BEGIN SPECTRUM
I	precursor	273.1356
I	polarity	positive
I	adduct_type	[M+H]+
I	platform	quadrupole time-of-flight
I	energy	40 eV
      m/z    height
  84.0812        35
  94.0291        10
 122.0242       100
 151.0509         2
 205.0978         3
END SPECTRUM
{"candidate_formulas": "C12H21N2O3P (-2.4 ppm), C14H16N4O2 (+3.7 ppm), C9H22FN2O4P (-6.6 ppm); 20 CHNOPSFCl formulas within 10 ppm", "formula": "C14H16N4O2", "fragments": "122.0242 C6H4NO2+, 94.0291 C5H4NO+, 84.0812 C5H10N+", "smiles": "O=C(c1ccc(O)nc1)N1CCCC(n2ccnc2)C1"}
